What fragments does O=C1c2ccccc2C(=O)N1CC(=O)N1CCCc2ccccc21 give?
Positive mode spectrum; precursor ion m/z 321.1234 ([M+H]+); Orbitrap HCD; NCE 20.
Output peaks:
321.124 [25]
188.034 [8]
160.039 [100]
134.096 [16]
